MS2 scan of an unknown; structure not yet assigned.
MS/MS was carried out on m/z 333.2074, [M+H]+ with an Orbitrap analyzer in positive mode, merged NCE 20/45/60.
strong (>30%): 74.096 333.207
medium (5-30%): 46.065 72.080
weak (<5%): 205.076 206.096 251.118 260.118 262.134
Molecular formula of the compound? C21H24N4. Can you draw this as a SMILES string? CCN(C=Nc1nc2c(c(-c3ccccc3)c1C#N)CCCC2)CC. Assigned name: N'-(3-cyano-4-phenyl-5,6,7,8-tetrahydro-2-quinolinyl)-N,N-diethylimidoformamide.
